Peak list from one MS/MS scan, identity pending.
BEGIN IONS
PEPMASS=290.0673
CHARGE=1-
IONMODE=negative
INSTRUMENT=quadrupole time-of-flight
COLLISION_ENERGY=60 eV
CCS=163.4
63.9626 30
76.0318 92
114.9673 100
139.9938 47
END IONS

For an [M-H]- ion, the uncharged species has mass 290.0673 + 1.0073 = 291.0746 Da.
A 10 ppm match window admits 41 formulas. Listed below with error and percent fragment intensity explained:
C12H15F2NO3S +1.7 ppm, 100%
C6H16F2N5O2PS +5.3 ppm, 100%
C15H14FNO2S +5.7 ppm, 100%
C12H18FNO2S2 -5.9 ppm, 100%
C10H15ClFN5S +8.6 ppm, 89%
Equal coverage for C12H15F2NO3S and C15H14FNO2S in the MS/MS; the formula we report is C12H15F2NO3S (+1.7 ppm, RDBE 5).
Peak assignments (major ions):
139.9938 C6H4O2S-, loss of C6H10F2NO
114.9673 CHF2O2S-, loss of C11H13NO
76.0318 C6H4-, loss of C6H10F2NO3S
63.9626 O2S-, loss of C12H14F2NO
Parts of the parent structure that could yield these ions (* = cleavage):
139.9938 *c1ccc(S(*)(=O)=O)cc1
114.9673 *S(=O)(=O)C(F)F
76.0318 *c1ccc(*)cc1
The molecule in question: N-tert-butyl-4-difluoromethanesulfonylbenzamide (C12H15F2NO3S), SMILES c1(C(=O)NC(C)(C)C)ccc(S(=O)(=O)C(F)F)cc1.
